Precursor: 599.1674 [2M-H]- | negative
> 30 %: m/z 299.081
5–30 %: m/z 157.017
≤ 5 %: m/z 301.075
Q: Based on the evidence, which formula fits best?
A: C13H17ClN2O4
Q: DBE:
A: 6
Q: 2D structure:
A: Cn1cc(Cl)cc1C(=O)NCC1(C(=O)O)CCOCC1
Q: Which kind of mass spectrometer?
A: Bruker timsTOF Pro 2
Q: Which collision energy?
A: 40 eV
Q: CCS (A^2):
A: 220.5
